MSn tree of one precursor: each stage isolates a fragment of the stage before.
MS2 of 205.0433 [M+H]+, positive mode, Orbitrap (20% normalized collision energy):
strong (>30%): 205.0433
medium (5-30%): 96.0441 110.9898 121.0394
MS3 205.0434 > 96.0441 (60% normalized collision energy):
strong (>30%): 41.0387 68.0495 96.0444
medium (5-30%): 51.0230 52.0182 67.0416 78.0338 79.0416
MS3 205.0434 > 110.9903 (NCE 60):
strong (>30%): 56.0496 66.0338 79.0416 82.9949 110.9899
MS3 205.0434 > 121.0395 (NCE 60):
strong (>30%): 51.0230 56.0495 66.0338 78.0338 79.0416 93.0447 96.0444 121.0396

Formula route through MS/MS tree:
C10H9N2OS+ -(C5H6N2)-> C5H3OS+
C10H9N2OS+ -(C4H4S)-> C6H5N2O+
1. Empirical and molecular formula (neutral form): C10H8N2OS
2. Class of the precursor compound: Organoheterocyclic compounds > Thiophenes > Thiophene carboxylic acids and derivatives
3. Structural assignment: O=C(Nc1cccnc1)c1cccs1
